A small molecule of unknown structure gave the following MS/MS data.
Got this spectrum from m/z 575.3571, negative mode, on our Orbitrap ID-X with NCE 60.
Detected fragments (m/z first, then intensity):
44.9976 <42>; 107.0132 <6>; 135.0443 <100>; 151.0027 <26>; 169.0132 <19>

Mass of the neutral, [M+HCOO]- basis: 575.3571 - 44.9982 = 530.3589 Da
53 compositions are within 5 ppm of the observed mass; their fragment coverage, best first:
C30H49F3O4 +1.1 ppm, 100%
C28H46N6O4 +1.6 ppm, 100%
C32H50O6 -3.5 ppm, 100%
Result: C32H50O6 (-3.5 ppm, RDBE 8). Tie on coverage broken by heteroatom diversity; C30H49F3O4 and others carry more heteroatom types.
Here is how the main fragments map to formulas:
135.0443 C8H7O2-, loss of C25H44O6
107.0132 C6H3O2-, loss of C27H48O6
44.9976 CHO2-, loss of C32H50O6
The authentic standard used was Alisol F 24-acetate, C32H50O6, SMILES CC(=O)OC(C1CC(C)C2=C3CC(O)C4C5(C)CCC(=O)C(C)(C)C5CCC4(C)C3(C)CC2O1)C(C)(C)O.
Likely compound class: Lipids and lipid-like molecules > Prenol lipids
